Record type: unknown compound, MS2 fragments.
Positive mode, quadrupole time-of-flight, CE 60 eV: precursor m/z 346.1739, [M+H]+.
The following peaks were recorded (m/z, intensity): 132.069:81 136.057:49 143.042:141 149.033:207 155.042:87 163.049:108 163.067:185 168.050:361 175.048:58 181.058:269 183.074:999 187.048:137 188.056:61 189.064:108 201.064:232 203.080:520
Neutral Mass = 345.1664
Precursor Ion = C16H23F3N3O2+
Fragments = 203.080 C9H10F3N2+, 201.064 C9H8F3N2+, 187.048 C8H6F3N2+, 163.049 C6H6F3N2+, 149.033 C5H4F3N2+
Formula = C16H22F3N3O2
Rdbe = 6
Groups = amide, imidazole, trifluoromethyl
Smiles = CC1OCCC1C(=O)N(C)CC1CCc2nc(C(F)(F)F)cn2C1
